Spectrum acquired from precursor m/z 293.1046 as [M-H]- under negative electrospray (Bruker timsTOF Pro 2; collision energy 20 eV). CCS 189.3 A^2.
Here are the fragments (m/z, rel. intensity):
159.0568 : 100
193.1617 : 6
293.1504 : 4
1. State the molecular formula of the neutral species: C16H14N4O2
2. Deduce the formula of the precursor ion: C16H13N4O2-
3. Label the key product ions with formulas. 159.0568 C9H7N2O-
4. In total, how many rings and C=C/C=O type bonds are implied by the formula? 12
5. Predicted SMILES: O=C(NCc1ccccn1)Nc1cc(-c2ccccc2)on1
